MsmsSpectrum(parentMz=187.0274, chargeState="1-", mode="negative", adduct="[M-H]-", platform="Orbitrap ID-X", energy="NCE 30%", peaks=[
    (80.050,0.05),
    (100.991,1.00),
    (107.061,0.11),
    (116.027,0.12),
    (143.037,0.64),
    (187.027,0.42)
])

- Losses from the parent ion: CO2 (carbon dioxide) to 143.037
- Which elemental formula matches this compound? C7H9ClN2O2
- Molecular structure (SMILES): CCC(C(=O)O)n1cc(Cl)cn1
